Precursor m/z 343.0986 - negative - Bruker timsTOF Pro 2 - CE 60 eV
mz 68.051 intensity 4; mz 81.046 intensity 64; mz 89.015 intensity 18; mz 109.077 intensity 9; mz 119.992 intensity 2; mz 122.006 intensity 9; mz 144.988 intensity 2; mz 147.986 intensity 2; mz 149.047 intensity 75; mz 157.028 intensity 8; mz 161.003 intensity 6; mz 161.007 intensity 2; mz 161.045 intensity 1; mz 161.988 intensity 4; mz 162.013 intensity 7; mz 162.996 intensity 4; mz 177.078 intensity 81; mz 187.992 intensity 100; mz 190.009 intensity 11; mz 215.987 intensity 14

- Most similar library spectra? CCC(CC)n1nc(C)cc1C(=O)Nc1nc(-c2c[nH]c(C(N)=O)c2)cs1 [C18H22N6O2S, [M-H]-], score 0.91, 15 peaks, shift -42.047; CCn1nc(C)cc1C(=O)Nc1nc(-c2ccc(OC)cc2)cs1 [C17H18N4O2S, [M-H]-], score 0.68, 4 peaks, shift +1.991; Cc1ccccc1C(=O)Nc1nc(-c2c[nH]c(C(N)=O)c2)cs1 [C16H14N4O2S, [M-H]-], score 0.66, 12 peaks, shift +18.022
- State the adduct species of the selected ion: [M-H]-
- Composition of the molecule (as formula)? C15H16N6O2S
- Which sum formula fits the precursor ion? C15H15N6O2S-
- Annotated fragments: 187.992 C8H2N3OS-, 89.015 C5HN2-, 81.046 C4H5N2-
- Which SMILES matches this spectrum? CCn1nc(C)cc1C(=O)Nc1nc(-c2c[nH]c(C(N)=O)c2)cs1
